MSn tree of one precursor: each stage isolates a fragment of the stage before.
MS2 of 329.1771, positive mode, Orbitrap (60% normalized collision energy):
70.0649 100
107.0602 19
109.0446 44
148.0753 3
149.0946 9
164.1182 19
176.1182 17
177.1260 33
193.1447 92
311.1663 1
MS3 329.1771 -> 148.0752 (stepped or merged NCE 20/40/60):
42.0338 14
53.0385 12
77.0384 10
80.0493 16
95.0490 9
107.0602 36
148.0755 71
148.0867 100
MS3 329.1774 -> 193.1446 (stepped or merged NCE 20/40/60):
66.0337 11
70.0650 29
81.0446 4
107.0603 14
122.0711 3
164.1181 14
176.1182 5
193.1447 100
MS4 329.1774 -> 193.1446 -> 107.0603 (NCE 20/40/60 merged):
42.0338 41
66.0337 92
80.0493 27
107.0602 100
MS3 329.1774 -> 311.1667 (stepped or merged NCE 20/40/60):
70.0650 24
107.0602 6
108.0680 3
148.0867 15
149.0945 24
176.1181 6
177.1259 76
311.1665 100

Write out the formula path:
C18H22FN4O+ -(C9H12FN3)-> C9H10NO+
C18H22FN4O+ -(C8H5FO)-> C10H17N4+ -(C4H10N2)-> C6H7N2+
C18H22FN4O+ -(H2O)-> C18H20FN4+
ADDUCT	[M+H]+
FORMULA	C18H21FN4O
SMILES	Cc1cc(N2CCCC2)nc(CNC(=O)Cc2ccc(F)cc2)n1
